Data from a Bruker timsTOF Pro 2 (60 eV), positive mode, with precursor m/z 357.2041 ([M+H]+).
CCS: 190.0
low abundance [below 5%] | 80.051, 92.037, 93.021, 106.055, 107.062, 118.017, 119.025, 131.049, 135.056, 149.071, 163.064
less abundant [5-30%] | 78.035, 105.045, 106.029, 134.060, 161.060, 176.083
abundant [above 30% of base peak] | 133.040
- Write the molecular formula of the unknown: C18H24N6O2
- Best-matching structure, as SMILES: Cn1nnc2cc(C(=O)N3CCNC(=O)C3CC3CCCCC3)cnc21
- Which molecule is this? 3-(cyclohexylmethyl)-4-{3-methyl-3H-[1,2,3]triazolo[4,5-b]pyridine-6-carbonyl}piperazin-2-one
